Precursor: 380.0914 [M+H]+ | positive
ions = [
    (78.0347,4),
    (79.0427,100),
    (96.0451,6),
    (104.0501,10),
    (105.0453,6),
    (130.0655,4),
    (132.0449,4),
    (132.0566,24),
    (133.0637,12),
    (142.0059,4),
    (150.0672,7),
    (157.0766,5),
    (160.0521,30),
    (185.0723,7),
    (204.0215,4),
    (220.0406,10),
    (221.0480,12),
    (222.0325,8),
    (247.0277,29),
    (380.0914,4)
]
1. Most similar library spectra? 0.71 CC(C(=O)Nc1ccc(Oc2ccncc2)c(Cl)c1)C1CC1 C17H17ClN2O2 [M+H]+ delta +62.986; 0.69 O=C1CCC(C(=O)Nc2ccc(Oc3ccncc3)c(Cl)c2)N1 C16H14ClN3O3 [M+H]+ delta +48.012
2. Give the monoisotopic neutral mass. 379.0836
3. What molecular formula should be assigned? C19H14ClN5O2
4. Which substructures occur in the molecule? amide; benzene ring; pyridine; pyrazole; aryl chloride
5. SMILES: Cc1[nH]nc2ncc(C(=O)Nc3ccc(Oc4ccncc4)c(Cl)c3)cc12
6. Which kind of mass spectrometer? Bruker timsTOF Pro 2
7. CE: 60 eV
8. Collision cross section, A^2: 204.0
